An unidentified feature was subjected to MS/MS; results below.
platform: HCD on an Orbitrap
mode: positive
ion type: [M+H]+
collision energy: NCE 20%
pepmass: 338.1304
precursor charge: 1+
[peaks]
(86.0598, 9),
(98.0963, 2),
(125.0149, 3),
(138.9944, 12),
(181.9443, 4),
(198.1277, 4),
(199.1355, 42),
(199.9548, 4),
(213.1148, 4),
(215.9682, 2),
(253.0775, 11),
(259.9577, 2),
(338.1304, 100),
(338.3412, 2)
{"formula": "C21H20ClNO", "smiles": "O=C(C1=C(N2CCCC2)CCc2ccccc21)c1ccccc1Cl"}
